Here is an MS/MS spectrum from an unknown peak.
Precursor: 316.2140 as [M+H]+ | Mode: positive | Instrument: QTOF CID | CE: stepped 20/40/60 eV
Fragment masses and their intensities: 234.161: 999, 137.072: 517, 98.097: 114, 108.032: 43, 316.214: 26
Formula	C17H25N5O
Smiles	CCCc1cc(C(=O)N2CCCCC2Cn2cc(C)cn2)[nH]n1
